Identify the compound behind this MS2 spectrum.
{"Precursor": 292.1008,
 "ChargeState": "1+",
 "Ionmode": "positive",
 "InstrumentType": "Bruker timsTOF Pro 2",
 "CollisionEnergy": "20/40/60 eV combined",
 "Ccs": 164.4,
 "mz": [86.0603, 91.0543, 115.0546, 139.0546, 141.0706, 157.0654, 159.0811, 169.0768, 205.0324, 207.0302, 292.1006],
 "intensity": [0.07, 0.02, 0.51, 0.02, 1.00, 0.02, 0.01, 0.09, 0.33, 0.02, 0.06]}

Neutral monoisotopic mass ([M+H]+): 292.1008 - 1.0073 = 291.0935 Da
There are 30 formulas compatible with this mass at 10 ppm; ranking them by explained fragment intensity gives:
C13H11F2N5O +1.2 ppm, 99%
C15H17NO3S +2.1 ppm, 99%
C16H10FN5 +5.2 ppm, 99%
C9H18N5O2PS +5.6 ppm, 99%
Fragment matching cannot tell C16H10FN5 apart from C15H17NO3S; the correct formula is C15H17NO3S (+2.1 ppm, RDBE 8).
Top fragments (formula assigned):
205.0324 C11H9O2S+, loss of morpholine (C4H9NO)
141.0706 C11H9+, loss of C4H9NO3S
86.0603 C4H8NO+, loss of C11H10O2S
The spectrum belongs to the C15H17NO3S compound N1(S(=O)(=O)c2ccc3cc(C)ccc3c2)CCOCC1.
